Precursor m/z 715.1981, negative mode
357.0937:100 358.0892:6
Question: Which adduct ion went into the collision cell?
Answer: [2M-H]-
Question: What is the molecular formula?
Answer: C15H22N2O4S2
Question: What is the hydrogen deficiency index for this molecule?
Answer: 6
Question: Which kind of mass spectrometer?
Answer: Bruker timsTOF Pro 2
Question: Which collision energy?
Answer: 20 eV
Question: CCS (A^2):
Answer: 268.5
